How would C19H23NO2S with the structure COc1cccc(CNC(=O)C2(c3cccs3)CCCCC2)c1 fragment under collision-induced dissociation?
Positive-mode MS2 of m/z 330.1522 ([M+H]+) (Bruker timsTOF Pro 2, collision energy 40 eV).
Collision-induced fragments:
peak_mz, INTENSITY, Ion
77.0388, 46, C6H5+
81.0704, 26, C6H9+
83.0858, 50, C6H11+
85.0111, 22, C4H5S+
91.0545, 185, C7H7+
97.0108, 208, C5H5S+
121.0650, 1000, C8H9O+
165.0737, 94, C10H13S+
